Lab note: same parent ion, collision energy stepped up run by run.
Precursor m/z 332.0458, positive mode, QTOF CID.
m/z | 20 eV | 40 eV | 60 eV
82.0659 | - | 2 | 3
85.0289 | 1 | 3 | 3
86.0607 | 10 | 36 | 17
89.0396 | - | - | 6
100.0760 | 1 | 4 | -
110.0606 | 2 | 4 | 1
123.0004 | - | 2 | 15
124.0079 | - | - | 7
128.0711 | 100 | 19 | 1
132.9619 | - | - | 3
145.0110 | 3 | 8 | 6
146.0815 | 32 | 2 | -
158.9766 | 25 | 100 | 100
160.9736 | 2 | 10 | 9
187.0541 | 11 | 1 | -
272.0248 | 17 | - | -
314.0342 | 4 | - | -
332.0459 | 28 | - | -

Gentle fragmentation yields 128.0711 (C6H10NO2+) as the main ion, while stronger fragmentation makes 158.9766 (C7H5Cl2+) the main ion.
How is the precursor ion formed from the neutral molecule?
[M+H]+
Which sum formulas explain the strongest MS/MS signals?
272.0248 C12H12Cl2NO2+; 158.9766 C7H5Cl2+; 146.0815 C6H12NO3+; 128.0711 C6H10NO2+; 123.0004 C7H4Cl+; 86.0607 C4H8NO+
Chemical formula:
C14H15Cl2NO4
Annotation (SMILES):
O=C(O)CC1CN(C(=O)Cc2cc(Cl)ccc2Cl)CCO1
Library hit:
2-{4-[2-(2,5-dichlorophenyl)acetyl]morpholin-2-yl}acetic acid
